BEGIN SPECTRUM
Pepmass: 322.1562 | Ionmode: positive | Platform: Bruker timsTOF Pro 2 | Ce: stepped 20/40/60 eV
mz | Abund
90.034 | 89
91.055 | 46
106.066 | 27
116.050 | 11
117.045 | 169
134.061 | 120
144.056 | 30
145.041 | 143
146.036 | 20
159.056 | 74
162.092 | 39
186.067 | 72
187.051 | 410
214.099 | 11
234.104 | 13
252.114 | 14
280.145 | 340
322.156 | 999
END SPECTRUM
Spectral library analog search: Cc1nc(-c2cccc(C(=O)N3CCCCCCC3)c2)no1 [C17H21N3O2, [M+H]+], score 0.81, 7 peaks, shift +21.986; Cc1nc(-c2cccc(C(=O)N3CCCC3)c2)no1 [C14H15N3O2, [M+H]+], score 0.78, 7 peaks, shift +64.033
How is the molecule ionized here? [M+H]+
What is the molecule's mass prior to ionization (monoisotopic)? 321.1477
Formulas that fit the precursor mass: C12H19N9S (+1.6 ppm), C19H19N3O2 (+3.7 ppm), C9H17F2N9O2 (+5.0 ppm), C14H17F2N7 (-7.6 ppm); 33 CHNOPSFCl formulas within 10 ppm
Elemental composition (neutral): C19H19N3O2
Determine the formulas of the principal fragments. 280.145 C17H18N3O+, 187.051 C10H7N2O2+, 117.045 C7H5N2+
Common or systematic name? N-ethyl-3-(5-methyl-1,2,4-oxadiazol-3-yl)-N-(2-methylphenyl)benzamide
Suggested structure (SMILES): CCN(C(=O)c1cccc(-c2noc(C)n2)c1)c1ccccc1C
